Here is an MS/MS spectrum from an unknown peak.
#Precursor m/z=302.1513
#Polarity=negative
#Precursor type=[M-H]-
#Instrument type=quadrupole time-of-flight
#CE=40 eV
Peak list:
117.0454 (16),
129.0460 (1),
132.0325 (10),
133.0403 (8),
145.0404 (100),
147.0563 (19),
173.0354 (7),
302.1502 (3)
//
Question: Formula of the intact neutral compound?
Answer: C16H21N3O3
Question: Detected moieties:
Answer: amide, alcohol, benzene ring, imidazole
Question: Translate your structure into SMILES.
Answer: O=C(Cn1c(=O)[nH]c2ccccc21)NC1CCC(CO)CC1
